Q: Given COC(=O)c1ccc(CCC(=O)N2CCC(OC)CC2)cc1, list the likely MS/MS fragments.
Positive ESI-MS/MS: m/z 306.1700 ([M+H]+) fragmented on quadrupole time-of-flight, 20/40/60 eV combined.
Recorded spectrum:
306.171 62 C17H24NO4+
274.144 52 C16H20NO3+
242.118 10 C15H16NO2+
163.076 16 C10H11O2+
149.061 17 C9H9O2+
147.081 12 C10H11O+
131.050 26 C9H7O+
121.066 24 C8H9O+
116.108 50 C6H14NO+
103.055 14 C8H7+
91.055 9 C7H7+
84.082 100 C5H10N+
